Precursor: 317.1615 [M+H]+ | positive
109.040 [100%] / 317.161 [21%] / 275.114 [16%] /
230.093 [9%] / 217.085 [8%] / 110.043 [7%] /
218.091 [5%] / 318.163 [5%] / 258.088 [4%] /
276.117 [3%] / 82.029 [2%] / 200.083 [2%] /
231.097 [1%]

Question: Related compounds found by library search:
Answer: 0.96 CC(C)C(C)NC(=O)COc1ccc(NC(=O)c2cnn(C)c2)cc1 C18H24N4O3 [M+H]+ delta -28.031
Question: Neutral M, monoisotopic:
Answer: 316.1535
Question: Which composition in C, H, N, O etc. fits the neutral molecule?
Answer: C16H20N4O3
Question: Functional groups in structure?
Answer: amide; benzene ring; pyrazole
Question: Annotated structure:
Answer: CC(C)NC(=O)COc1ccc(NC(=O)c2cnn(C)c2)cc1
Question: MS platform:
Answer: Bruker timsTOF Pro 2
Question: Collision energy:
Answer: 20/40/60 eV combined
Question: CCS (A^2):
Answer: 185.0
